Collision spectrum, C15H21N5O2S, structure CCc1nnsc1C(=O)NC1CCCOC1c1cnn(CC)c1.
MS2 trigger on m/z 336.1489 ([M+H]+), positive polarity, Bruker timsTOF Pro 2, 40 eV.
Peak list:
strong (>30%): 109.077 [C6H9N2+] 113.006 151.087 [C8H11N2O+] 179.119 [C10H15N2O+]
medium (5-30%): 81.046 [C4H5N2+] 84.975 97.077 [C5H9N2+] 123.056 [C6H7N2O+] 123.093 [C7H11N2+] 135.093 [C8H11N2+] 149.108 [C9H13N2+] 151.101 156.049 161.108 [C10H13N2+] 202.135 262.102
Ion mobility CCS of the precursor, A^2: 181.5
